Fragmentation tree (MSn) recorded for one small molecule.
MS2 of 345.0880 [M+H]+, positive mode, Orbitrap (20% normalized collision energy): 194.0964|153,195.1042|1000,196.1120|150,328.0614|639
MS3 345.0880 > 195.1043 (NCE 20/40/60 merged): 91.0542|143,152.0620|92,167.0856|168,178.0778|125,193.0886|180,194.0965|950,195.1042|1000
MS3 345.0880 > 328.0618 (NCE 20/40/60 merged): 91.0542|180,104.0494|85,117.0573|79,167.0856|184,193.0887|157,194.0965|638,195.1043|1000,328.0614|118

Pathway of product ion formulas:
C15H16F3N2O2S+ -(CH3F3NO2S)-> C14H13N+
C15H16F3N2O2S+ -(H3N)-> C15H13F3NO2S+
Molecular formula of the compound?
C15H15F3N2O2S
Annotated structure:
NC(c1ccccc1)C(NS(=O)(=O)C(F)(F)F)c1ccccc1
